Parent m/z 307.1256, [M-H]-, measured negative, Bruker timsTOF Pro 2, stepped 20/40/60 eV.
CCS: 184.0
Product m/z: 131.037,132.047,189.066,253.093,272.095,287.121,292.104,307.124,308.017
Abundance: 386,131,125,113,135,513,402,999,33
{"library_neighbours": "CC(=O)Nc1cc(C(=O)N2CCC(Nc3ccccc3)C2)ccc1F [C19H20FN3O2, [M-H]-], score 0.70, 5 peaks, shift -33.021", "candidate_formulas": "C11H18F6N2O (+1.8 ppm), C16H18F2N2O2 (-2.5 ppm), C11H16N8O3 (-5.4 ppm), C12H14F2N8 (+6.3 ppm); 35 CHNOPSFCl formulas within 10 ppm", "formula": "C16H18F2N2O2", "fragments": "287.121 C16H16FN2O2-; 272.095 C15H13FN2O2-; 131.037 C8H5NO-", "smiles": "COc1ccc2[nH]c(C(=O)NCC3CCCC3(F)F)cc2c1"}
